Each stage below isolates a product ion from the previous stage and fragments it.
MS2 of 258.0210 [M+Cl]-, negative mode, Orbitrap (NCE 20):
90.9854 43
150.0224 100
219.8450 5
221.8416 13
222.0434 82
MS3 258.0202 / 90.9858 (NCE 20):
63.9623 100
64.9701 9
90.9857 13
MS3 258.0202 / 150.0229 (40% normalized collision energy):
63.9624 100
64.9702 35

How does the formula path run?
C7H13ClNO5S-, minus C5H10ClNO3 gives C2H3O2S-
C7H13ClNO5S-, minus C3H5ClO2 gives C4H8NO3S-
formula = C7H13NO5S
smiles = O=C(O)CCS(=O)(=O)N1CCOCC1
